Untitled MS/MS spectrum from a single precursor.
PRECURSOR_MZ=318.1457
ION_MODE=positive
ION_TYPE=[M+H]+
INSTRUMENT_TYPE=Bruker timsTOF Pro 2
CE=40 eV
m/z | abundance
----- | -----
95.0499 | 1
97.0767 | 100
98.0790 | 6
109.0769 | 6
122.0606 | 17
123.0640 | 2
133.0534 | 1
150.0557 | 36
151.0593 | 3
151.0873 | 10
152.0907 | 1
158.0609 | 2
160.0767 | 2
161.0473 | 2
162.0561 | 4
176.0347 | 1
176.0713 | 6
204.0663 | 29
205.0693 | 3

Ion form [M+H]+; neutral M computed as 318.1457 - 1.0073 = 317.1384.
Exam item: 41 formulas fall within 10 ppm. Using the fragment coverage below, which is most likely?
C9H19N9O2S +0.6 ppm, 91%
C16H19N3O4 +2.7 ppm, 96%
C10H20N7O3P +6.0 ppm, 93%
C9H16FN9O3 +7.6 ppm, 94%
Selected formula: C16H19N3O4 (error +2.7 ppm, RDBE 9).
Fragments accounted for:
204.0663 C11H10NO3+, loss of C5H10N2O
176.0713 C10H10NO2+, loss of C6H10N2O2
162.0561 C9H8NO2+, loss of C7H12N2O2
151.0873 C8H11N2O+, loss of C8H9NO3
150.0557 C8H8NO2+, loss of C8H12N2O2
122.0606 C7H8NO+, loss of C9H12N2O3
109.0769 C6H9N2+, loss of C10H11NO4
97.0767 C5H9N2+, loss of C11H11NO4
Putative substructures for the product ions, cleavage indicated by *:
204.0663 *CCC(=O)Nc1ccc(OC)cc1C(*)=O
176.0713 *CCC(=O)Nc1ccc(OC)cc1*
162.0561 *CC(=O)Nc1ccc(OC)cc1*
151.0873 *C(=O)CCn1nc(C)cc1C
Taken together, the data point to COc1ccc(NC(=O)CCn2nc(C)cc2C)c(C(=O)O)c1 (C16H19N3O4).
